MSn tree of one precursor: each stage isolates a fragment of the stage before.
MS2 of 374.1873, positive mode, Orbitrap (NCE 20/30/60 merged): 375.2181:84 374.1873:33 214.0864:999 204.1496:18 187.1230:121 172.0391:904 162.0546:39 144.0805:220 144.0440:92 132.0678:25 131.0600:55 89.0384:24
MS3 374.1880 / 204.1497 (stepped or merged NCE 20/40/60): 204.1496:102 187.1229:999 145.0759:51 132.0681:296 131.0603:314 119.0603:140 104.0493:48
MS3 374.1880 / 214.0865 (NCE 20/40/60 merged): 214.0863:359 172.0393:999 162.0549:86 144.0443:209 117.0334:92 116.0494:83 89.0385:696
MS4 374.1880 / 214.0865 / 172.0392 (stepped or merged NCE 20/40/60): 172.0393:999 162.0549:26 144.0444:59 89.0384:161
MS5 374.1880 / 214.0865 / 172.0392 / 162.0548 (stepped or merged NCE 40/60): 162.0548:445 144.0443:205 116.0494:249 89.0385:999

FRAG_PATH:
C23H24N3O2+, minus C10H12N2 gives C13H12NO2+, minus C3H6 gives C10H6NO2+
- Adduct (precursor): [M+H]+
- State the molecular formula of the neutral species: C23H23N3O2
- To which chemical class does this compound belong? Isoquinolines and derivatives / Isoquinolones and derivatives
- Structure, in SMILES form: CC(C)n1cc(C(=O)NCCc2c[nH]c3ccccc23)c2ccccc2c1=O
